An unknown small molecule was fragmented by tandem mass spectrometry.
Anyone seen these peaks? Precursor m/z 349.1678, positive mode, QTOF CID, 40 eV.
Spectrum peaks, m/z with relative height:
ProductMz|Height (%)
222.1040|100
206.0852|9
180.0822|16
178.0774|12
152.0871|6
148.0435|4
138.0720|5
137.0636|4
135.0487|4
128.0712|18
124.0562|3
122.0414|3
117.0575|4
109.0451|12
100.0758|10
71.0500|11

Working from [M+H]+: M = 349.1678 - 1.0073 = 348.1605 Da.
There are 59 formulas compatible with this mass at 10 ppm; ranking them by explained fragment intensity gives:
C17H21FN4O3 +2.2 ppm, 100%
C11H22FN8O2P +5.1 ppm, 100%
C10H18F2N10O2 +6.6 ppm, 100%
C10H21FN10OS +0.2 ppm, 96%
C15H26FN2O4P -2.6 ppm, 94%
Fragment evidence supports C17H21FN4O3 and C10H18F2N10O2 equally; accepted formula C17H21FN4O3 at +2.2 ppm with RDBE 9.
Interpretation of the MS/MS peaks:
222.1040 C11H13FN3O+, loss of C6H9NO2
180.0822 C10H11FNO+, loss of C7H11N3O2
178.0774 C9H9FN3+, loss of C8H13NO3
109.0451 C7H6F+, loss of C10H16N4O3; fluorobenzyl
71.0500 C4H7O+, loss of C13H15FN4O2
Candidate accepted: NCC1CCOC1c1nc(-c2ccc(N3CCOCC3)c(F)c2)no1, C17H21FN4O3.
